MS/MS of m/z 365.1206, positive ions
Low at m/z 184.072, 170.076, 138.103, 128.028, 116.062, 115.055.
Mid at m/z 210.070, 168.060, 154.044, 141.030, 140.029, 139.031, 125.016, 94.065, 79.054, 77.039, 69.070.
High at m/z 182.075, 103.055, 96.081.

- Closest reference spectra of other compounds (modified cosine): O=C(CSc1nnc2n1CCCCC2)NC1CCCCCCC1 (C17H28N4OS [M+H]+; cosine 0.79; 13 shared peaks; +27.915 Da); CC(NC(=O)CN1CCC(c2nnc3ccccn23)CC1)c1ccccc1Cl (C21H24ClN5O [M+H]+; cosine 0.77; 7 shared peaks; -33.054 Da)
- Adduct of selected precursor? [M+H]+
- Possible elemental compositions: C17H21ClN4OS (+2.4 ppm), C11H17FN6O7 (-2.6 ppm), C10H20F3N4O5P (+2.7 ppm), C11H21Cl2F3N6 (-6.5 ppm); 121 CHNOPSFCl formulas within 10 ppm
- Which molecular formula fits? C17H21ClN4OS
- Which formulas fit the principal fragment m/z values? 182.075 C8H12N3S+, 139.031 C8H8Cl+, 103.055 C8H7+
- SMILES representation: O=C(CSc1nnc2n1CCCCC2)NCCc1ccc(Cl)cc1
- MS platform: Bruker timsTOF Pro 2
- CE: 60 eV
- CCS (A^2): 176.6
